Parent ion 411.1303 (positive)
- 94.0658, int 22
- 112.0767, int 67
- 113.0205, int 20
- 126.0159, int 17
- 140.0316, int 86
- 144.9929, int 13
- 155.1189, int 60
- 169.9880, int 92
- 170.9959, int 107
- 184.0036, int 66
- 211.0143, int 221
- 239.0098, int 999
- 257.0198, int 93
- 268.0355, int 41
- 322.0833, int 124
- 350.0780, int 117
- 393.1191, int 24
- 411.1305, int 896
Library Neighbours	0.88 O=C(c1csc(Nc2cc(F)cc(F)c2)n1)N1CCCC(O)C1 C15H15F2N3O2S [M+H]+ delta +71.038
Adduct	[M+H]+
Candidate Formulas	C13H24F2O12 (-1.4 ppm), C18H20F2N4O3S (+1.5 ppm), C14H19FN10S2 (+2.6 ppm), C11H21F3N4O9 (-7.4 ppm); 200 CHNOPSFCl formulas within 10 ppm
Formula	C18H20F2N4O3S
Rdbe	10
Smiles	O=C(NCCO)C1CCN(C(=O)c2csc(Nc3cc(F)cc(F)c3)n2)CC1
Instrument	Bruker timsTOF Pro 2
Collision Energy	stepped 20/40/60 eV
Ccs	188.6
